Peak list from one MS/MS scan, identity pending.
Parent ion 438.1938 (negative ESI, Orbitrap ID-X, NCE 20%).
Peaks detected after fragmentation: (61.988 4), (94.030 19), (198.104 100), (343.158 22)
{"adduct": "[M-H]-", "formula": "C26H25N5O2", "smiles": "O=C(Nc1cc(C2CC2)nn1-c1ccccc1)NC(Cn1ccccc1=O)c1ccccc1"}
